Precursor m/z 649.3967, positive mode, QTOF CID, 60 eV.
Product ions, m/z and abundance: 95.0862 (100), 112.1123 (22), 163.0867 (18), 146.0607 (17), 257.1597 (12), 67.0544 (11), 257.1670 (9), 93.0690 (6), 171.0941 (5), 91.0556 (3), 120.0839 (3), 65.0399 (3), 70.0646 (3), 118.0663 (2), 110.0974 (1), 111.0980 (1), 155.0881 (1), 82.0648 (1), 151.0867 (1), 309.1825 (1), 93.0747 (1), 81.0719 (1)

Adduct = [2M+H]+
Formula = C19H24N4O
Fragments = 163.0867 C9H11N2O+, 146.0607 C9H8NO+, 112.1123 C7H14N+, 95.0862 C7H11+, 67.0544 C5H7+
Rdbe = 10
Groups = urea; benzene ring; pyrazole
Smiles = C(NC(=O)NC(C1CC1)C1CC1)c1ccc(Cn2cccn2)cc1
